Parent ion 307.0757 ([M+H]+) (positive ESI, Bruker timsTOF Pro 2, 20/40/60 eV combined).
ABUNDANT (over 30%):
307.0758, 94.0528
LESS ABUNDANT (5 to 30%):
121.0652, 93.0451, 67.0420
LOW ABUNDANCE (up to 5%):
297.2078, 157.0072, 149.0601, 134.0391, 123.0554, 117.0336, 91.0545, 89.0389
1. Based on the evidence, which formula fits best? C14H14N2O4S
2. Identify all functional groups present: ester; methoxy; sulfonamide; benzene ring; pyridine
3. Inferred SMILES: COC(=O)c1ccc(S(=O)(=O)Nc2ccncc2)c(C)c1
